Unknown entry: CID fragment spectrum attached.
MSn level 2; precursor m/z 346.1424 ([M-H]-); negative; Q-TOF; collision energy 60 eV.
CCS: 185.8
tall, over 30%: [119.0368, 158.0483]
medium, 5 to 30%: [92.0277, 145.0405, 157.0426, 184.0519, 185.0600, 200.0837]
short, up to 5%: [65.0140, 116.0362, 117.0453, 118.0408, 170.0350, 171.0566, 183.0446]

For [M-H]- the neutral molecule weighs 346.1424 + 1.0073 = 347.1497.
Formula: C18H17N7O, +0.6 ppm, RDBE 14 (one of 59 candidates at 10 ppm).
Proposed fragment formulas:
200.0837 C11H10N3O-, loss of C7H6N4
184.0519 C10H6N3O-, loss of C8H10N4
158.0483 C7H4N5-, loss of C11H12N2O
157.0426 C9H5N2O-, loss of C9H11N5
145.0405 C8H5N2O-, loss of C10H11N5
119.0368 C5H3N4-, loss of C13H13N3O
These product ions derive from N#Cc1nccnc1N1CCN(Cc2nc3ccccc3c(=O)[nH]2)CC1, molecular formula C18H17N7O.
